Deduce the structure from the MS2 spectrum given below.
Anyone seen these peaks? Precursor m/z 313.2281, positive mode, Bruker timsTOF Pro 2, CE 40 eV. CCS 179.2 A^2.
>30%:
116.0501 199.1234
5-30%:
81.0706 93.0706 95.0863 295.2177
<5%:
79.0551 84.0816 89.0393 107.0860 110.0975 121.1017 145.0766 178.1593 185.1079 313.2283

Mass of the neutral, [M+H]+ basis: 313.2281 - 1.0073 = 312.2208 Da
Considering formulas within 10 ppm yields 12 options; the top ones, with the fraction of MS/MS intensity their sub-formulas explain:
C20H28N2O +2.1 ppm, 99%
C10H26F2N8O +3.4 ppm, 29%
C13H25FN8 +7.1 ppm, 25%
Since C20H28N2O explains more fragment intensity than any rival, it was chosen (+2.1 ppm, RDBE 8).
Assigned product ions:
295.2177 C20H27N2+, loss of water (H2O)
199.1234 C13H15N2+, loss of C7H14O
116.0501 C8H6N+, loss of C12H23NO
95.0863 C7H11+, loss of C13H18N2O
93.0706 C7H9+, loss of C13H20N2O
89.0393 C7H5+, loss of C13H24N2O
81.0706 C6H9+, loss of C14H20N2O
Hence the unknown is CC1CCC(O)C(C2CCCCN2Cc2ccc(C#N)cc2)C1, corresponding to C20H28N2O.
